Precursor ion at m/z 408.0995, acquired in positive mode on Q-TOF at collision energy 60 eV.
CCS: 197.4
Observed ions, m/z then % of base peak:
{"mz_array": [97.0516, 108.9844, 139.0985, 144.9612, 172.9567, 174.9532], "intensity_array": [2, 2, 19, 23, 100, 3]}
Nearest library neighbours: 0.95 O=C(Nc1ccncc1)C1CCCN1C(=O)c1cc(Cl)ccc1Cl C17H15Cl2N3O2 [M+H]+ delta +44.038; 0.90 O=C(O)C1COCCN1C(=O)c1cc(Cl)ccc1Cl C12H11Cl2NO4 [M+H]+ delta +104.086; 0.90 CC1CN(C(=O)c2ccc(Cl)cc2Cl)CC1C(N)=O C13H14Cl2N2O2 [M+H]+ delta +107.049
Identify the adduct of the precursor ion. [M+H]+
What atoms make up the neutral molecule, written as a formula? C18H19Cl2N5O2
Assign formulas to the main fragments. 172.9567 C7H3Cl2O+; 144.9612 C6H3Cl2+; 139.0985 C6H11N4+
Substructures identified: amide; benzene ring; pyrrolidine; aryl chloride
In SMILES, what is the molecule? O=C(Nc1nnc2n1CCCC2)C1CCCN1C(=O)c1cc(Cl)cc(Cl)c1
Any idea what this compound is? 1-(3,5-dichlorobenzoyl)-N-{5H,6H,7H,8H-[1,2,4]triazolo[4,3-a]pyridin-3-yl}pyrrolidine-2-carboxamide
